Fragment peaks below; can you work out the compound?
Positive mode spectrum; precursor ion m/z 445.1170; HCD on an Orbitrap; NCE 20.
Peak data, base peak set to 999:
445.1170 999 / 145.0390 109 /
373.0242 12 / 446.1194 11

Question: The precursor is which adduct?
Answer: [M+H]+
Question: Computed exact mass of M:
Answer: 444.1102
Question: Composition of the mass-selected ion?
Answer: C23H18ClN6O2+
Question: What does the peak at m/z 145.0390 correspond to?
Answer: C8H5N2O+
Question: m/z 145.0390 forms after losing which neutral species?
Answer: C15H13ClN4O
Question: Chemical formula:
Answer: C23H17ClN6O2
Question: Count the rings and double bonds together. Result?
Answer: 18
Question: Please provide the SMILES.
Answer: O=C(c1ccc2nc[nH]c2c1)N1CCc2c(nc3cc(-c4ccccc4Cl)[nH]n3c2=O)C1
